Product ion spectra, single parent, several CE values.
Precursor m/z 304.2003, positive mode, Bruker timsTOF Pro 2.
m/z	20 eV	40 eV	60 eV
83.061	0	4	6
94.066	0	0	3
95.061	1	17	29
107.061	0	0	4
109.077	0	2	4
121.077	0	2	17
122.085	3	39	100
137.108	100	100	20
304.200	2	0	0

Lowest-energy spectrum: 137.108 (C8H13N2+) on top. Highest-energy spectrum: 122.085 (C7H10N2+) on top.
{"adduct": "[M+H]+", "fragments": "137.108 C8H13N2+, 122.085 C7H10N2+, 121.077 C7H9N2+", "formula": "C15H24F3N3", "smiles": "CC(C)(C)c1n[nH]cc1CNC1CCC(C(F)(F)F)CC1"}
